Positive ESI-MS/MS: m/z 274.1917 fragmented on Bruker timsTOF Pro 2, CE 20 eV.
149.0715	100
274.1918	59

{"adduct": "[M+H]+", "candidate_formulas": "C16H23N3O (+1.1 ppm), C13H24FN3O2 (-3.0 ppm), C14H28NO2P (-4.9 ppm), C11H23F4N3 (+5.9 ppm), C9H20FN9 (+6.8 ppm); 6 CHNOPSFCl formulas within 10 ppm", "formula": "C16H23N3O", "fragments": "149.0715 C8H9N2O+", "smiles": "CN(C)c1ncccc1C(=O)N1CC2CCCCC2C1", "name": "3-[(3aR,7aS)-octahydro-1H-isoindole-2-carbonyl]-N,N-dimethylpyridin-2-amine"}
